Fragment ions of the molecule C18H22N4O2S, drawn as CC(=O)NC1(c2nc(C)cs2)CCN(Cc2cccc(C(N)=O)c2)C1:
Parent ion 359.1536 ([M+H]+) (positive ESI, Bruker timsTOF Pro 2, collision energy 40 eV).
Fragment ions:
strong (>30%): 134.060 [C8H8NO+]
medium (5-30%): 300.118 [C16H18N3OS+] 106.066 [C7H8N+] 166.057 [C8H10N2S+] 100.022 [C4H6NS+] 119.050 [C8H7O+] 165.049 [C8H9N2S+] 201.103 [C12H13N2O+]
weak (<5%): 255.096 [C15H15N2S+] 209.075 [C10H13N2OS+] 138.038 [C7H8NS+] 79.055 [C6H7+]
